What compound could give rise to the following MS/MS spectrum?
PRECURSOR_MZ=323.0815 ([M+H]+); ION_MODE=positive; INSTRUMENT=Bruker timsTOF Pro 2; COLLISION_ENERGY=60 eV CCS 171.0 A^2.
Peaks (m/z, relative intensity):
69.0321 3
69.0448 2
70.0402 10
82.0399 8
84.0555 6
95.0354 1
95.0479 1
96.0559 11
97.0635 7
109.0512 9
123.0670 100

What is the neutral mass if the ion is [M+H]+? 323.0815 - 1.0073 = 322.0742 Da.
Taking C13H14N4O4S from the 85 candidates at 10 ppm (+2.0 ppm error, RDBE 9).
Diagnostic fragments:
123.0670 C5H7N4+, loss of C8H8O4S
109.0512 C4H5N4+, loss of C9H10O4S
96.0559 C4H6N3+, loss of C9H9NO4S
84.0555 C3H6N3+, loss of C10H9NO4S
82.0399 C3H4N3+, loss of C10H11NO4S
70.0402 C2H4N3+, loss of C11H11NO4S
Likely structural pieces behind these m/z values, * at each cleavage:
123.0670 *N1CCCn2ncnc21
96.0559 *CCn1ncnc1*
84.0555 *Cn1ncnc1*
82.0399 *Cn1ncnc1*
Everything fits COC(=O)c1ccc(S(=O)(=O)N2CCCn3ncnc32)cc1, a C13H14N4O4S molecule.
